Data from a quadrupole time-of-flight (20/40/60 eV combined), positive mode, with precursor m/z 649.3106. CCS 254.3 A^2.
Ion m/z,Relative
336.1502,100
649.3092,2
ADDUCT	[2M+Na]+
NEUTRAL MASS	313.1602
FORMULA	C15H21F2N3O2
PRECURSOR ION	C30H42F4N6NaO4+
RDBE	6
